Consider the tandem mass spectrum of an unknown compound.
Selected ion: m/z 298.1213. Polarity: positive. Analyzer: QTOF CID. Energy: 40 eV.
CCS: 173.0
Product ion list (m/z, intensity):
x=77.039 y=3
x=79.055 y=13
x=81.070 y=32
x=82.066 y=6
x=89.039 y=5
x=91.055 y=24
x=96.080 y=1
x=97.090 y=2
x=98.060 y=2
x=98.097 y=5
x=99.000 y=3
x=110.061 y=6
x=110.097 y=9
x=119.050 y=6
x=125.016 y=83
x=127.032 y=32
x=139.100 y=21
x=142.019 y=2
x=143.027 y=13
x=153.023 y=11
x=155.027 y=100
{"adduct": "[M+H]+", "neutral_mass": "297.1132", "diagnostic_ions": "125.016 = chlorobenzyl", "formula": "C15H20ClNO3", "rdbe": "6", "groups": "amide, alcohol, benzene ring, aryl chloride", "smiles": "Cc1cc(OCC(=O)NC2CCCC2CO)ccc1Cl"}
